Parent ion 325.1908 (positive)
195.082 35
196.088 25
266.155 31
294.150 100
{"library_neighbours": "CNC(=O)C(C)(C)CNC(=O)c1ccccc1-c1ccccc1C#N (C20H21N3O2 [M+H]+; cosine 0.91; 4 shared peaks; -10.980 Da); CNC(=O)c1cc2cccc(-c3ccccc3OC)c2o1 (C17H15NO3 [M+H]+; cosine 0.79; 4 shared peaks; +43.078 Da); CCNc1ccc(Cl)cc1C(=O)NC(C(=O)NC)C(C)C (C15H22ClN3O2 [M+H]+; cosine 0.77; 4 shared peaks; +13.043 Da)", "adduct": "[M+H]+", "formula": "C20H24N2O2", "precursor_ion": "C20H25N2O2+", "fragments": "294.150 C19H20NO2+; 266.155 C18H20NO+; 195.082 C14H11O+", "smiles": "CNC(=O)C(C)(C)CNC(=O)c1ccccc1-c1ccccc1C", "instrument": "Bruker timsTOF Pro 2", "collision_energy": "20 eV", "ccs": "171.7"}
